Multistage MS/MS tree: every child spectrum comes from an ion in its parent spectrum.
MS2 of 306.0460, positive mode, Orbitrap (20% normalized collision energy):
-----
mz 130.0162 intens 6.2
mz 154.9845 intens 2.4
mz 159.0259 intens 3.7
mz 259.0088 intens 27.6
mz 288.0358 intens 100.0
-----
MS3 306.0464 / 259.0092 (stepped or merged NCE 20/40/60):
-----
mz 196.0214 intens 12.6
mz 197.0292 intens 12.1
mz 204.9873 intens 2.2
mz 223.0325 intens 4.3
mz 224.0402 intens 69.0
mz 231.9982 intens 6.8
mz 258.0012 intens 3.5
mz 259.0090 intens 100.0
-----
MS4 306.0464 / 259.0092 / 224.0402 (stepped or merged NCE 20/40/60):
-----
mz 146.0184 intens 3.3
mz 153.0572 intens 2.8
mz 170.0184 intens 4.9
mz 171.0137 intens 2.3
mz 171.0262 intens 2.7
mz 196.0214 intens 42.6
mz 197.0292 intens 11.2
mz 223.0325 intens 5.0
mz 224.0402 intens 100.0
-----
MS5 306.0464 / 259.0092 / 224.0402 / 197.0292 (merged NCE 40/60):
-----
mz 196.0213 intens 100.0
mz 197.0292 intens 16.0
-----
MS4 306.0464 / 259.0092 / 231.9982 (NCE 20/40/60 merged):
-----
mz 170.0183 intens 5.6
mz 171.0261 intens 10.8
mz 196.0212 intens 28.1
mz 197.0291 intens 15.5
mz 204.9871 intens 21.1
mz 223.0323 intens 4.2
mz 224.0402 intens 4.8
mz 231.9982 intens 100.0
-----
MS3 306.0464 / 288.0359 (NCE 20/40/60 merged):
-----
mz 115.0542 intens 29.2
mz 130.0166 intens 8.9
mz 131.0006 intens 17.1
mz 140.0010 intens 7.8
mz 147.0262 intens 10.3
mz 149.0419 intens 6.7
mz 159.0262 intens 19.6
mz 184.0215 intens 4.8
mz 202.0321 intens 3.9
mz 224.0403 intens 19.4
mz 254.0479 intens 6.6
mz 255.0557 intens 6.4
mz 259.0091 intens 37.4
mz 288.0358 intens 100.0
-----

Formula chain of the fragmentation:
C14H13ClN3OS+, minus CH5NO gives C13H8ClN2S+, minus Cl gives C13H8N2S+, minus CHN gives C12H7NS+
C14H13ClN3OS+, minus CH5NO gives C13H8ClN2S+, minus CHN gives C12H7ClNS+
C14H13ClN3OS+, minus H2O gives C14H11ClN3S+
adduct	[M+H]+
formula	C14H12ClN3OS
smiles	c1ccc2c(C(O)CNc3ncc(Cl)cn3)csc2c1
